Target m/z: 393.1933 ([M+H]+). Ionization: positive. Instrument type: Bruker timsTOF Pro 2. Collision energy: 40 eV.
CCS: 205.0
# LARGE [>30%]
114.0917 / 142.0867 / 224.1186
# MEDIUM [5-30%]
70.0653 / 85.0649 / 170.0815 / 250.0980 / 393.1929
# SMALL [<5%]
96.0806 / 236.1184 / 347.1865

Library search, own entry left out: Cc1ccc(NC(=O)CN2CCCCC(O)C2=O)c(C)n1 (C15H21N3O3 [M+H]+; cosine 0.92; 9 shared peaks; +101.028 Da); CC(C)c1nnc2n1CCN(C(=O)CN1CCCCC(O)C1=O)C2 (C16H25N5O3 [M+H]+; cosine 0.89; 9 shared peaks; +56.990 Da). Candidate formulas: C14H26ClFN8O2 (+2.3 ppm), C22H24N4O3 (+3.0 ppm), C10H24F4N10S (+4.6 ppm); 90 CHNOPSFCl formulas within 10 ppm. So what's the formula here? C22H24N4O3. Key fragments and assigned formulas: 250.0980 C15H12N3O+; 236.1184 C15H14N3+; 224.1186 C14H14N3+; 170.0815 C8H12NO3+; 142.0867 C7H12NO2+; 114.0917 C6H12NO+; 85.0649 C5H9O+; 70.0653 C4H8N+. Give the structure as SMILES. Cn1c(-c2ccc(NC(=O)CN3CCCCC(O)C3=O)cc2)nc2ccccc21. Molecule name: 2-(3-hydroxy-2-oxoazepan-1-yl)-N-[4-(1-methyl-1H-1,3-benzodiazol-2-yl)phenyl]acetamide.
